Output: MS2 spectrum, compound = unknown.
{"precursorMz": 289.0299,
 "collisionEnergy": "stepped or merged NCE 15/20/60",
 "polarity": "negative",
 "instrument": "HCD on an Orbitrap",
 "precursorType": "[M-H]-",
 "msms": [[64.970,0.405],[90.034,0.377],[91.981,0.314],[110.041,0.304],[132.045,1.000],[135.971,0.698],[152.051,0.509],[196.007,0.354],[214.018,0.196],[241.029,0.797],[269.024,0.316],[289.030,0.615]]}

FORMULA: C10H11FN2O5S
SMILES: CC(=O)Nc1ccc(S(=O)(=O)NCC(=O)O)c(F)c1
